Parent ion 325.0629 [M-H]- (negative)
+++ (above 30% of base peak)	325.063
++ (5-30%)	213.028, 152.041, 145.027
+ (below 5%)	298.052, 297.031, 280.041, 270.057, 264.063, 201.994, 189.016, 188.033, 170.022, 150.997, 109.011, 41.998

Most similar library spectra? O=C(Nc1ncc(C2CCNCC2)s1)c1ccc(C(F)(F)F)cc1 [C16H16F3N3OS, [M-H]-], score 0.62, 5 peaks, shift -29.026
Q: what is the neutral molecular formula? C15H13F3N2OS
Functional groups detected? amide, benzene ring, thiazole, trifluoromethyl
Annotation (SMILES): O=C(Nc1nc2c(s1)CCCC2)c1cccc(C(F)(F)F)c1
Instrument: Orbitrap ID-X
Which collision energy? merged NCE 20/60
